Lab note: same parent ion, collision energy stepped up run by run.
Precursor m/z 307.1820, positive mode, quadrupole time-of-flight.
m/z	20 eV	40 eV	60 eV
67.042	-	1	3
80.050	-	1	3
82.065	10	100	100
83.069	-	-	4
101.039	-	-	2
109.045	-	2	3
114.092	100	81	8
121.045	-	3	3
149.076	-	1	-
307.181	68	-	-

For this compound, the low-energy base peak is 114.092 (C6H12NO+) and the high-energy base peak is 82.065 (C5H8N+).
{"adduct": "[M+H]+", "fragments": "114.092 C6H12NO+, 82.065 C5H8N+", "formula": "C17H23FN2O2", "name": "(2S,4S)-N-{[1-(4-fluorophenyl)cyclopropyl]methyl}-4-methoxy-1-methylpyrrolidine-2-carboxamide", "smiles": "COC1CC(C(=O)NCC2(c3ccc(F)cc3)CC2)N(C)C1"}
